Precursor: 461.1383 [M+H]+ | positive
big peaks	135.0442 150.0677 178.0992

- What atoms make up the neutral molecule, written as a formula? C22H24N2O7S
- What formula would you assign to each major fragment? 178.0992 C11H14O2+; 150.0677 C9H10O2+; 135.0442 C8H7O2+
- Is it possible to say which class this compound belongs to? Isoindolines
- What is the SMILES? CCOc1cc(C(CS(C)(=O)=O)N2C(=O)c3cccc(NC(C)=O)c3C2=O)ccc1OC
- What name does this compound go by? Apremilast
- MS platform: Orbitrap ID-X
- Energy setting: NCE 60%
